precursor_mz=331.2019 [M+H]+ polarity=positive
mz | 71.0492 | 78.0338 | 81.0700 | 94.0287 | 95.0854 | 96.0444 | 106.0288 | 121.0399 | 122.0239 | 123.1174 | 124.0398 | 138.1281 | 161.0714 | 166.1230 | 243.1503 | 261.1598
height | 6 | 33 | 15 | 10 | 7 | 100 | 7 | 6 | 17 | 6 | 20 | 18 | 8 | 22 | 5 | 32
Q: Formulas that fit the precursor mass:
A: C10H28FN6O3P (+0.5 ppm), C19H26N2O3 (+0.9 ppm), C17H23FN6 (-6.7 ppm); 25 CHNOPSFCl formulas within 10 ppm
Q: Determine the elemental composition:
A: C19H26N2O3
Q: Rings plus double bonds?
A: 8
Q: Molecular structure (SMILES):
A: O=C(c1ccnc(OC2CCOC2)c1)N1CCC2(CCCC2)CC1
Q: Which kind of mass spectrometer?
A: Bruker timsTOF Pro 2
Q: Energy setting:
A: 60 eV
Q: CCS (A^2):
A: 188.4
